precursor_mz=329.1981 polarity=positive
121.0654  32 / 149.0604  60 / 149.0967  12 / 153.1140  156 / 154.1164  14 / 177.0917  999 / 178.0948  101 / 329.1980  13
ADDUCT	[M+H]+
FORMULA	C18H24N4O2
SMILES	COc1ccc2c(c1)C(NCc1ccnc(N(C)C)n1)CCCO2
INSTRUMENT	Bruker timsTOF Pro 2
COLLISION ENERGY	20 eV
CCS	175.1
